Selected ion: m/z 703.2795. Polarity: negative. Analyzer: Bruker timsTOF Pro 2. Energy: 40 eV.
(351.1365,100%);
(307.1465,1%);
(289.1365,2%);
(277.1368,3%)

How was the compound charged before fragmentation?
[2M-H]-
From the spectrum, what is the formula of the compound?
C17H21FN2O5
Fragmentation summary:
351.1365 C17H20FN2O5-
What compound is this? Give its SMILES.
COc1ccc(F)cc1C(=O)N1CCN(C2(C(=O)O)CCOC2)CC1
